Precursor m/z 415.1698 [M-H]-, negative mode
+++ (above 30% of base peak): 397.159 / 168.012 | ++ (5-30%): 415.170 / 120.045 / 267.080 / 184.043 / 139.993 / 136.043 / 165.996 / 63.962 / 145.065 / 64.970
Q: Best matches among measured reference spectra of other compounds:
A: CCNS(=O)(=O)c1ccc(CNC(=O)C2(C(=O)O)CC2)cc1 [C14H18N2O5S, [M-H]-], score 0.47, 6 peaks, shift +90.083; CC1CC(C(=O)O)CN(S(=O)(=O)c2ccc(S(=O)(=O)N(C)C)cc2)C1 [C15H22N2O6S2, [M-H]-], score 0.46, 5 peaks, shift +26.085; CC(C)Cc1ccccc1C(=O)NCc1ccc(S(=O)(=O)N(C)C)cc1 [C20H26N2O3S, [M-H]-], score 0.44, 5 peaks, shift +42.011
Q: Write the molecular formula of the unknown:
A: C22H28N2O4S
Q: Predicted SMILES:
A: C1c2ccccc2CCC1(O)C(=O)NCc1ccc(S(=O)(=O)N(CC)CC)cc1
Q: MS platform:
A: Orbitrap ID-X
Q: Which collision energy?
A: stepped or merged NCE 20/30/60
